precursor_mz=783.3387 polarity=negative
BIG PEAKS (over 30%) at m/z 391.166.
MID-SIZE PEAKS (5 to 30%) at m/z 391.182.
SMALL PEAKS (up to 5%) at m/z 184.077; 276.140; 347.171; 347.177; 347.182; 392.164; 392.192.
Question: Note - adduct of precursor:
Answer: [2M-H]-
Question: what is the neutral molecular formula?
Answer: C23H24N2O4
Question: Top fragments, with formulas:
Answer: 391.166 C23H23N2O4-, 347.177 C22H23N2O2-
Question: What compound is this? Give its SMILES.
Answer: CC(=O)N1CCc2ccccc2C1CC(=O)N1CCc2c(cccc2C(=O)O)C1
Question: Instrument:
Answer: Bruker timsTOF Pro 2
Question: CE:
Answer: 40 eV
Question: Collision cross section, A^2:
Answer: 271.1
